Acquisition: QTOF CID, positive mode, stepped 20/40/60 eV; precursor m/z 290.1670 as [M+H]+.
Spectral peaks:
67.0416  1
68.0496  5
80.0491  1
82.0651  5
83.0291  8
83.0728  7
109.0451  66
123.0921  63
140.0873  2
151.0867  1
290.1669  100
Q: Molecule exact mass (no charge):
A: 289.1590
Q: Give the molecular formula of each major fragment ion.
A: 123.0921 C7H11N2+, 109.0451 C7H6F+, 83.0728 C5H9N+, 82.0651 C5H8N+, 68.0496 C4H6N+
Q: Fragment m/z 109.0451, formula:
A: C7H6F+
Q: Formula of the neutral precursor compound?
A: C16H20FN3O
Q: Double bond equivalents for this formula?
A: 8
Q: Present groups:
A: amide, benzene ring, pyrazole, aryl fluoride
Q: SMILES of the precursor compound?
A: Cc1n[nH]c(C)c1C(C)C(=O)N(C)Cc1ccccc1F
